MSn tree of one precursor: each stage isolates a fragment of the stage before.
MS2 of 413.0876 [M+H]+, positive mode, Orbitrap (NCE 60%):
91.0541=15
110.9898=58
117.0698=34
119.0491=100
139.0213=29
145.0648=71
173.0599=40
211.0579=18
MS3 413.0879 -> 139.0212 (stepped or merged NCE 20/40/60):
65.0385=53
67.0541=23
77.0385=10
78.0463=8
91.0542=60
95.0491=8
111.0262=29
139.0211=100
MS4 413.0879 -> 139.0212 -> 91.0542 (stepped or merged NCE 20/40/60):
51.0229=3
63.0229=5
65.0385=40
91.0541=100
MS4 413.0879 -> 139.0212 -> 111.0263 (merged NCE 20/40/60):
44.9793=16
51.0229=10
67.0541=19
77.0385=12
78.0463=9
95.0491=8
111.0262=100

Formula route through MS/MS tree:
C22H21O4S2+ -(C15H14O3S)-> C7H7OS+ -(OS)-> C7H7+
C22H21O4S2+ -(C15H14O3S)-> C7H7OS+ -(CO)-> C6H7S+
Best-fit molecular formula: C22H20O4S2
Can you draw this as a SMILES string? Cc1ccc(C(=O)C(CC(=O)c2ccsc2)S(=O)(=O)c2ccc(C)cc2)cc1
